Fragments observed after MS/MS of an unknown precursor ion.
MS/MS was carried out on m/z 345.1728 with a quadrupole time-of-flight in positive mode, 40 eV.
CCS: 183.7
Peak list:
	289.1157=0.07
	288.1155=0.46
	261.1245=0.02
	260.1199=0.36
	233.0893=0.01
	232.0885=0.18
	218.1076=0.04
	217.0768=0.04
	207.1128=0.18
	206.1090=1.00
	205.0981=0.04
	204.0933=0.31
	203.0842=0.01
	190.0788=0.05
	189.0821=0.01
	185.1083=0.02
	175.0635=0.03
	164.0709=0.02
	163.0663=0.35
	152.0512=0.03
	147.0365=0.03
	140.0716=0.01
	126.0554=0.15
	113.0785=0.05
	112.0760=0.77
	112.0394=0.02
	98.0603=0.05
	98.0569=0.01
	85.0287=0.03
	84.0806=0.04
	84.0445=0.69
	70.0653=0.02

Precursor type [M+H]+; M(neutral) = 345.1728 - 1.0073 = 344.1655 Da.
Accurate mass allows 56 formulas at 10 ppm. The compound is C18H21FN4O2 (+1.9 ppm, 10 rings plus double bonds).
Fragment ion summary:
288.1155 C15H15FN3O2+, loss of C3H7N
260.1199 C14H15FN3O+, loss of C4H7NO
206.1090 C11H13FN3+, loss of C7H9NO2
204.0933 C11H11FN3+, loss of C7H11NO2
163.0663 C9H8FN2+, loss of C9H14N2O2
112.0760 C6H10NO+, loss of C12H12FN3O
84.0445 C4H6NO+, loss of C14H16FN3O
Fragment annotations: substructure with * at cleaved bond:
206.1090 *N1CCN(c2ccc(C#N)cc2F)CC1
204.0933 *N1CCN(c2ccc(C#N)cc2F)CC1
112.0760 *C1CC(=O)N(CC)C1
Note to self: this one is C(C)N1CC(C(=O)N2CCN(c3ccc(C#N)cc3F)CC2)CC1=O, C18H21FN4O2.
